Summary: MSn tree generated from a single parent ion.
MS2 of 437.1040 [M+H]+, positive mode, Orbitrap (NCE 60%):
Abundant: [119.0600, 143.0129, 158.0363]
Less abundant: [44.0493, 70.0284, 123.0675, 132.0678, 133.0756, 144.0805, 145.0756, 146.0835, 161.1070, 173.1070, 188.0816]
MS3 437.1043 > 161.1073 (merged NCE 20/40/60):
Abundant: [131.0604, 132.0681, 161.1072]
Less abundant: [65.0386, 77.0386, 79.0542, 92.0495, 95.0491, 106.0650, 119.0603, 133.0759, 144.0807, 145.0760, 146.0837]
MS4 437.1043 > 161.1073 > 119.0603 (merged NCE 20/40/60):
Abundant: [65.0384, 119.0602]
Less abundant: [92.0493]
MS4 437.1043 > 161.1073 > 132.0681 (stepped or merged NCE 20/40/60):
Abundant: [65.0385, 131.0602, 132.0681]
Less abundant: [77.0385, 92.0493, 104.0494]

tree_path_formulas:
C19H22ClN4O4S+ -(C9H9ClN2O4S)-> C10H13N2+ -(C3H6)-> C7H7N2+
C19H22ClN4O4S+ -(C9H9ClN2O4S)-> C10H13N2+ -(C2H5)-> C8H8N2+
From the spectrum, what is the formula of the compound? C19H21ClN4O4S. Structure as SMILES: COc1ccc(Cl)cc1NC(=O)NCCN1c2ccccc2N(C2CC2)S1(=O)=O.
